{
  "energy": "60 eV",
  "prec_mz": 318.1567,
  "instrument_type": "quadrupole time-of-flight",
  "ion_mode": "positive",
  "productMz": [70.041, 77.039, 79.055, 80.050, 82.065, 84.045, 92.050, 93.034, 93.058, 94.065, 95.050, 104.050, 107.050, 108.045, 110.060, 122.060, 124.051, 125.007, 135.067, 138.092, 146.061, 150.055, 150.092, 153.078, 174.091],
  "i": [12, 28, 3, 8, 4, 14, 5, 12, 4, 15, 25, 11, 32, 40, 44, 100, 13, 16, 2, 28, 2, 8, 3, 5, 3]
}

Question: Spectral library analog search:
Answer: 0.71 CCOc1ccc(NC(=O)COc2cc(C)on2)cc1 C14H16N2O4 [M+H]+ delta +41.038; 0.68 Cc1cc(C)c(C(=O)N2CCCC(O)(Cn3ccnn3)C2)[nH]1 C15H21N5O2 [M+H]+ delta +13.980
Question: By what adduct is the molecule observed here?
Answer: [M+H]+
Question: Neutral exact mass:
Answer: 317.1488
Question: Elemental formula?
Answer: C15H19N5O3
Question: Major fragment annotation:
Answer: 122.060 C7H8NO+; 110.060 C6H8NO+; 108.045 C6H6NO+
Question: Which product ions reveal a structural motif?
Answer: 77.039 = phenyl
Question: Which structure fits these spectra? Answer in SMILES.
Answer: CCOc1ccc(NC(=O)CNC(=O)CCn2cncn2)cc1
